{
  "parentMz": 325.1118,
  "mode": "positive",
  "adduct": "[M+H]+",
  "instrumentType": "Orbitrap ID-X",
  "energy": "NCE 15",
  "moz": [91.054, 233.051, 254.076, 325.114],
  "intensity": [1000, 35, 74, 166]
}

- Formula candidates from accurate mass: C17H16N4OS (+0.1 ppm), C13H22Cl2F4 (+3.3 ppm), C8H16F4N4O5 (-3.6 ppm), C15H21N2O2PS (-5.0 ppm); 32 CHNOPSFCl formulas within 5 ppm
- Chemical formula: C17H16N4OS
- Output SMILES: CCN(Cc1ccccc1)C(=O)c1csc(-c2cnccn2)n1
